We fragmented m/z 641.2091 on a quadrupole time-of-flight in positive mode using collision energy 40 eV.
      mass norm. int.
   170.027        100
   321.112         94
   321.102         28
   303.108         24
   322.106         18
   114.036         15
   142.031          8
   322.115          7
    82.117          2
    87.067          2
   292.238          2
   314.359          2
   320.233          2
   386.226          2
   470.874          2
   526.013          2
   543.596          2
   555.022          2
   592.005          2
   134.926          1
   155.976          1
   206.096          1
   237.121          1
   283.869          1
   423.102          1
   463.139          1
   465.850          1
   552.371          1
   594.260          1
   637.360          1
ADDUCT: [2M+H]+
FORMULA: C13H18F2N2O3S
SMILES: Cc1sc(=O)n(CC(=O)NC2CCCC(F)(F)C2O)c1C
NAME: rac-N-[(1R,2S)-3,3-difluoro-2-hydroxycyclohexyl]-2-(4,5-dimethyl-2-oxo-2,3-dihydro-1,3-thiazol-3-yl)acetamide
